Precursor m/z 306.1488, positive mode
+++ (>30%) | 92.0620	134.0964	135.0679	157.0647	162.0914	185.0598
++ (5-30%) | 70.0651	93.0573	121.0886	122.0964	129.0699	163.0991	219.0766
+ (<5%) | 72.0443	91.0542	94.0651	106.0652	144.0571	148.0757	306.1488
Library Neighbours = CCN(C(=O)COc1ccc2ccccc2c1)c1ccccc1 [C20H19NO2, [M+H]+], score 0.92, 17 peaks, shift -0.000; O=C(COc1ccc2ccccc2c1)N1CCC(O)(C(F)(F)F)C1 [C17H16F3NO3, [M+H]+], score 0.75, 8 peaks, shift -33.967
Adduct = [M+H]+
Formula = C20H19NO2
Fragments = 185.0598 C12H9O2+, 162.0914 C10H12NO+, 157.0647 C11H9O+, 135.0679 C8H9NO+, 134.0964 C9H12N+, 122.0964 C8H12N+, 121.0886 C8H11N+, 93.0573 C6H7N+
Groups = amide; benzene ring
Smiles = CCN(C(=O)COc1cccc2ccccc12)c1ccccc1
Instrument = Orbitrap ID-X
Collision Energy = NCE 30%
